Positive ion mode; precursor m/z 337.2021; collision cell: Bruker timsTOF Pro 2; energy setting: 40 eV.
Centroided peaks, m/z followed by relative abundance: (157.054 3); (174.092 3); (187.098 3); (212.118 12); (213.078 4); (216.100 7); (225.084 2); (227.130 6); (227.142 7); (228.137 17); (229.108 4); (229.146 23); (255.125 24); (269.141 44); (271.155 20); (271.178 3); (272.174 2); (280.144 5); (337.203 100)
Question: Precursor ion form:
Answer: [M+H]+
Question: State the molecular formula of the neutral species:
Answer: C20H24N4O
Question: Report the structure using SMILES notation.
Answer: O=C(CC1C=CCC1)Nc1cccc(-c2nnc3n2CCCCC3)c1
